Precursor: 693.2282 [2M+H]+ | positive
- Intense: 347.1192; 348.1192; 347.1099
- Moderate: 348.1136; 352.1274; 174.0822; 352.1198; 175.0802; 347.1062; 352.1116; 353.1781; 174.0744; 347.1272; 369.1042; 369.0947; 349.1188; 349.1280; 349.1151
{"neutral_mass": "346.1100", "formula": "C16H18N4O3S", "smiles": "Cc1cc2cc(NS(=O)(=O)c3cn(C(C)C)cn3)ccc2[nH]c1=O", "instrument": "Bruker timsTOF Pro 2", "collision_energy": "40 eV", "ccs": "254.6"}
